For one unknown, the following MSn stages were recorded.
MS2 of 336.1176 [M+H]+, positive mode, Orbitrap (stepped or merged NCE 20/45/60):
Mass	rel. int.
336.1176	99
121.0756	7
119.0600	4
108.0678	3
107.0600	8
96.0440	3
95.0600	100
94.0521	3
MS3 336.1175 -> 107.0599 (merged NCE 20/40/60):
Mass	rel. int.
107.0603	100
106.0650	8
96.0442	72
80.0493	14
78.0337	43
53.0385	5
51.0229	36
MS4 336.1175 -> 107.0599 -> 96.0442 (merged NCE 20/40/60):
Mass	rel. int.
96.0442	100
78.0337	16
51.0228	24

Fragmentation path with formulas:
C16H19FN3O2S+ -(C10H12FNO2S)-> C6H7N2+
Based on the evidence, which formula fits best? C16H18FN3O2S
Which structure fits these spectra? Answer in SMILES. Cc1cc(S(=O)(=O)N2CCN(c3ccccn3)CC2)ccc1F
